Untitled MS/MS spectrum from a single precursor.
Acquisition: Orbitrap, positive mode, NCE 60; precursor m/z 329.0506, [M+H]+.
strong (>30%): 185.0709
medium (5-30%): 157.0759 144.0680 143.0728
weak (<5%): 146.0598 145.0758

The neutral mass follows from [M+H]+ as 329.0506 - 1.0073 = 328.0433 Da.
formula_candidates=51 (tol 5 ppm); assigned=C17H13ClN2OS; error=-1.2 ppm; rdbe=12
So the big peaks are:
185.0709 C11H9N2O+, loss of C6H5ClS
157.0759 C10H9N2+, loss of C7H5ClOS
145.0758 C9H9N2+, loss of C8H5ClOS
144.0680 C9H8N2+, loss of C8H6ClOS
What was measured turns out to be O=C(CSc1ccc(Cl)cc1)Nc1cccc2ncccc12, i.e. C17H13ClN2OS.
